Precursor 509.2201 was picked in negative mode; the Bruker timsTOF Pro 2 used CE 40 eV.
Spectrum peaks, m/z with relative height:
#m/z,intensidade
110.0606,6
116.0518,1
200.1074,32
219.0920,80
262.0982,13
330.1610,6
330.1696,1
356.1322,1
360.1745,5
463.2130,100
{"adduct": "[M+HCOO]-", "formula": "C29H28N4O2", "smiles": "O=C(NCc1ccccc1)C1CCN(C(=O)c2cn(-c3ccccc3)nc2-c2ccccc2)CC1"}
